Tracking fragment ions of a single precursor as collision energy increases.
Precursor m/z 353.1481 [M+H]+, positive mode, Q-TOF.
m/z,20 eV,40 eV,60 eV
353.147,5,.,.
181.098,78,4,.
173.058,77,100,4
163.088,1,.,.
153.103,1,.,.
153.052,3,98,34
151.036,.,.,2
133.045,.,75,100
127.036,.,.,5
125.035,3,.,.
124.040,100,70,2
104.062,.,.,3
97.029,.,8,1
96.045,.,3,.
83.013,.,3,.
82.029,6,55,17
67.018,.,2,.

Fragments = 181.098 C9H13N2O2+, 173.058 C9H8F3+, 124.040 C6H6NO2+, 82.029 C4H4NO+
Formula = C18H19F3N2O2
Smiles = N(C(=O)c1c(C)noc1C)(C1CC1)C(C)c1cccc(C(F)(F)F)c1
